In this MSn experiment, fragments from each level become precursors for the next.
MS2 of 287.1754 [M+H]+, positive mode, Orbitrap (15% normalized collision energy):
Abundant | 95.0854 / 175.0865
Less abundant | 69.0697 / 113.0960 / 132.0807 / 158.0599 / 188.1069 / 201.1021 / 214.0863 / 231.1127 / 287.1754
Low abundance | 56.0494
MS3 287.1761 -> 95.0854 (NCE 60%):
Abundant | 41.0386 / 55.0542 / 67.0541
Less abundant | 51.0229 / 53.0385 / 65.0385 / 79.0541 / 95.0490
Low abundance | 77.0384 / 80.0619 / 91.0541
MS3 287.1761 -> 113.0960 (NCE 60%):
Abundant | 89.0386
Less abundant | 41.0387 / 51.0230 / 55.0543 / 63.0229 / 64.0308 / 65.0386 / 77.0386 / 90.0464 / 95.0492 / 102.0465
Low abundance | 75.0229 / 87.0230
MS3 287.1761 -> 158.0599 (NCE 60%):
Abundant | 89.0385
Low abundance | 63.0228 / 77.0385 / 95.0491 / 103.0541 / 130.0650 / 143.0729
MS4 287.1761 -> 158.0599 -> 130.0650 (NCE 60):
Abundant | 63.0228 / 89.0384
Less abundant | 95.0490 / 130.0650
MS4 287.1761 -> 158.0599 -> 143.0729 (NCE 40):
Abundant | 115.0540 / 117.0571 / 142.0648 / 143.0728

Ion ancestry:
C17H23N2O2+ -(C10H12N2O2)-> C7H11+
C17H23N2O2+ -(C10H10N2O)-> C7H13O+
C17H23N2O2+ -(C7H15NO)-> C10H8NO+ -(CO)-> C9H8N+
Give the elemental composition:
C17H22N2O2
Connectivity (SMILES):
Cn1c(C(=O)NC2CCOC(C)(C)C2)cc2ccccc21
